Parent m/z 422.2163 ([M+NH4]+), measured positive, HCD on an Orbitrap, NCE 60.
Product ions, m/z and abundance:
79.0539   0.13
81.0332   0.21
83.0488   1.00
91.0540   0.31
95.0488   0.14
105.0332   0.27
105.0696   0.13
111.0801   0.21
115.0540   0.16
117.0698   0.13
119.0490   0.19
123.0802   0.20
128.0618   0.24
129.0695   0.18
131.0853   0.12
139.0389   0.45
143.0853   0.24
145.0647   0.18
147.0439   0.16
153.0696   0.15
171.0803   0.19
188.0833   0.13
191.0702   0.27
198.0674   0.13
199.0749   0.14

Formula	C22H28O7
Smiles	OC1(C)C(C)OC2OC(C=CC=CC=Cc3oc(=O)cc(OC)c3C)C(O)C21C
Name	Asteltoxin C
Reported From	Pochonia bulbillosa
